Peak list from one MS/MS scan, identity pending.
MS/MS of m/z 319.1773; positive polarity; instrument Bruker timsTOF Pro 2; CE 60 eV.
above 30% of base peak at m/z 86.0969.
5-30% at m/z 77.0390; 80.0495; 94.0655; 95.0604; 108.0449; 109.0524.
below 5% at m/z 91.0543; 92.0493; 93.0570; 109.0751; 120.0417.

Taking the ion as [M+H]+, the neutral mass is 319.1773 - 1.0073 = 318.1700 Da.
Of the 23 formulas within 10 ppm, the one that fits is C16H22N4O3 (+2.6 ppm, RDBE 8).
My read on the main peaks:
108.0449 C6H6NO+, loss of C10H17N3O2
95.0604 C5H7N2+, loss of C11H16N2O3
94.0655 C6H8N+, loss of C10H15N3O3
93.0570 C6H7N+, loss of C10H16N3O3
86.0969 C5H12N+, loss of C11H11N3O3
80.0495 C5H6N+, loss of C11H17N3O3
77.0390 C6H5+, loss of C10H18N4O3; phenyl
Which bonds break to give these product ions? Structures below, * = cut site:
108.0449 *Nc1ccc(O*)cc1
94.0655 *Nc1ccc(*)cc1
93.0570 *Nc1ccc(*)cc1
86.0969 *CN(C)C(C)C
Best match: Cc1noc(COc2ccc(NC(=O)CN(C)C(C)C)cc2)n1 [C16H22N4O3]
